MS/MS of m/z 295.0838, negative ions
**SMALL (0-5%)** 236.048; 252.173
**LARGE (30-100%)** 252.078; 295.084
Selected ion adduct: [M-H]-. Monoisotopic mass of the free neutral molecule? 296.0909. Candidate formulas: C15H12N4O3 (+0.5 ppm), C12H16ClF3N2O (+2.5 ppm), C9H13N8O2P (+3.9 ppm), C7H17ClN8OS (-8.0 ppm), C11H18ClFN2O4 (-9.6 ppm); 41 CHNOPSFCl formulas within 10 ppm. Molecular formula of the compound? C15H12N4O3. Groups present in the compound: amide; methoxy; benzene ring; pyridine. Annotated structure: COc1ccc(C(=O)Nc2ccc(-c3nnco3)cc2)cn1. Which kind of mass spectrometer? Bruker timsTOF Pro 2. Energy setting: 20 eV. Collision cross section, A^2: 170.0.
